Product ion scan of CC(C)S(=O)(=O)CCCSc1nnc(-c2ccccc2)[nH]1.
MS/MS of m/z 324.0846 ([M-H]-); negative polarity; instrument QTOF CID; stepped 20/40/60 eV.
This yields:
<5%:
63.9631 [O2S-] 147.0144 175.0213
5-30%:
107.0177 [C3H7O2S-] 144.0568 [C8H6N3-] 188.0282 [C9H6N3S-] 216.0600 [C11H10N3S-]
>30%:
176.0289 [C8H6N3S-] 324.0855 [C14H18N3O2S2-]
